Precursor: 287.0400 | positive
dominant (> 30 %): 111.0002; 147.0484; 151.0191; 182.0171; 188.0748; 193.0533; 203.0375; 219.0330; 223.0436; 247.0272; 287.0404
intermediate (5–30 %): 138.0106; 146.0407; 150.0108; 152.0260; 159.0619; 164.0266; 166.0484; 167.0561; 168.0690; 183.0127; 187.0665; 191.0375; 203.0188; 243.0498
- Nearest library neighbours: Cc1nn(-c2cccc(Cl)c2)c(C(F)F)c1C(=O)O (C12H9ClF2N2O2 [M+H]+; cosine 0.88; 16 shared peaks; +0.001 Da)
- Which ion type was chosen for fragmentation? [M+H]+
- Best-fit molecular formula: C12H9ClF2N2O2
- Label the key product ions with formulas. 247.0272 C12H8ClN2O2+; 223.0436 C11H9ClFN2+; 203.0375 C11H8ClN2+; 193.0533 C10H10ClN2+; 188.0748 C11H9FN2+
- Anyone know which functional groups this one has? carboxylic acid, benzene ring, pyrazole, aryl chloride
- Structure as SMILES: Cc1nn(-c2ccccc2Cl)c(C(F)F)c1C(=O)O
- Instrument: Bruker timsTOF Pro 2
- CE: 40 eV
- CCS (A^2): 154.6
